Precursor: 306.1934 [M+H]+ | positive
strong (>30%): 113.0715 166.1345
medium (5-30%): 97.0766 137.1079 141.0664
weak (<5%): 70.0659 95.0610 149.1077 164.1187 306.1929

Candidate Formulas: C14H28ClN3O2 (-2.9 ppm), C15H23N5O2 (+3.1 ppm), C10H23F4N5O (+7.4 ppm), C14H27NO6 (+7.5 ppm), C12H24F5N3 (-9.6 ppm); 11 CHNOPSFCl formulas within 10 ppm
Formula: C15H23N5O2
Smiles: Cc1cc(C2CCCN(C(=O)CN3CCCNC3=O)C2)[nH]n1
Instrument: Bruker timsTOF Pro 2
Collision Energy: stepped 20/40/60 eV
Ccs: 168.0
